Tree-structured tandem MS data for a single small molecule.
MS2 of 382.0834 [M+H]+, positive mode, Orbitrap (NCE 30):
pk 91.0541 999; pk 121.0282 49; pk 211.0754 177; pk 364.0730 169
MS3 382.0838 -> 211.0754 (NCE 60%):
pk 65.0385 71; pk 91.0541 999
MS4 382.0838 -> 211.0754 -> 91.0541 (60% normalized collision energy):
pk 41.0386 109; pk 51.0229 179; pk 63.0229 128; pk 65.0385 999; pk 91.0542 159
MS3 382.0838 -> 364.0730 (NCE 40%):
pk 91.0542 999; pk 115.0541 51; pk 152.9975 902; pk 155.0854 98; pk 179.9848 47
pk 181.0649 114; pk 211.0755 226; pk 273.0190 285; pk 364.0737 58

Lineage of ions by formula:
C21H17ClNO4+ -(C7H6ClNO2)-> C14H11O2+ -(C7H4O2)-> C7H7+
C21H17ClNO4+ -(H2O)-> C21H15ClNO3+
- Formula: C21H16ClNO4
- Top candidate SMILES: O=C(Nc1ccc(Cl)c(C(=O)O)c1)c1ccc(OCc2ccccc2)cc1
